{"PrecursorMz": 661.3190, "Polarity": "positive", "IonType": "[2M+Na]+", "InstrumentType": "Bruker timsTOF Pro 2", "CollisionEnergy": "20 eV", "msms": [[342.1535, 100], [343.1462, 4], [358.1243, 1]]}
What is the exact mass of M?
319.1644
Write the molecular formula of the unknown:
C15H21N5O3
Major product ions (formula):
342.1535 C15H21N5NaO3+
